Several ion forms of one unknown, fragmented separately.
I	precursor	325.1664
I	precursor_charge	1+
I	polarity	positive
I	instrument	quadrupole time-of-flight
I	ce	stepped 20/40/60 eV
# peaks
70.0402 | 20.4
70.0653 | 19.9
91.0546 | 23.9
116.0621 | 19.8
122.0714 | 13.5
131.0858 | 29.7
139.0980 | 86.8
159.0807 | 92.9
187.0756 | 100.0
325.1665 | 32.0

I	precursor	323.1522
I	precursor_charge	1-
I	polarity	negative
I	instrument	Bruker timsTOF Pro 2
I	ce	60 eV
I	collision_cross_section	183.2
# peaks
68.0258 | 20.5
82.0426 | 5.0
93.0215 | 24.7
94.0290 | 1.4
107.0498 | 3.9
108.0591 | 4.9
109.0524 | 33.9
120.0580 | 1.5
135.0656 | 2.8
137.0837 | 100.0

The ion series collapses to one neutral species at 324.1591 from 325.1664 as [M+H]+, 324.1595 from 323.1522 as [M-H]-.
MolecularFormula: C18H20N4O2
Which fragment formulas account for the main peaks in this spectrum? from the [M-H]- precursor, 137.0837 C6H9N4-, 109.0524 C4H5N4-, 93.0215 C3HN4-, 82.0426 C3H4N3-, 68.0258 C2H2N3-
2D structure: Cc1ccc2c(CC(=O)N3CCCC3c3nc[nH]n3)coc2c1C
